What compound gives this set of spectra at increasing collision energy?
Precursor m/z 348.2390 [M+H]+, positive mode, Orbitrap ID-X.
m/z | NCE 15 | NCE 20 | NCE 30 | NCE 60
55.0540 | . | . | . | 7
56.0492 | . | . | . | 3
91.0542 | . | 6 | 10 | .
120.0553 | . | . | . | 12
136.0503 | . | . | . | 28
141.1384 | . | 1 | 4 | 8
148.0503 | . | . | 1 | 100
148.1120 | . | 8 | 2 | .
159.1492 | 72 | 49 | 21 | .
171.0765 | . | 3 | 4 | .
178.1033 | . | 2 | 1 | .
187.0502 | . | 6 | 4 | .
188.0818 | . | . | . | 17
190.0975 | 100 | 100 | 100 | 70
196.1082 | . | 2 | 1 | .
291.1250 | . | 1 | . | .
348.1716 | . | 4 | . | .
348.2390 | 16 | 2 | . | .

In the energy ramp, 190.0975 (C10H12N3O+) starts as the base peak and 148.0503 (C7H6N3O+) ends as it.
1. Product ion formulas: 190.0975 C10H12N3O+, 188.0818 C10H10N3O+, 159.1492 C8H19N2O+, 148.0503 C7H6N3O+, 136.0503 C6H6N3O+, 120.0553 C6H6N3+
2. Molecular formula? C18H29N5O2
3. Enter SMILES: CC(C)(O)CN1CCN(C(=O)Nc2cccnc2N2CCCC2)CC1
